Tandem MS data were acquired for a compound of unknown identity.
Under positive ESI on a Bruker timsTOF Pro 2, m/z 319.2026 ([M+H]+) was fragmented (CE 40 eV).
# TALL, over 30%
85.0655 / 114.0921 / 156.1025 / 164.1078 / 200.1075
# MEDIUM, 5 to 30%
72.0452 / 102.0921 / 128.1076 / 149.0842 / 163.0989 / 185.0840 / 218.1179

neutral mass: 318.1943
precursor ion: C18H27N2O3+
formula: C18H26N2O3
smiles: COc1ccc2c(c1NC(=O)CCNC(=O)C(C)(C)C)CCC2
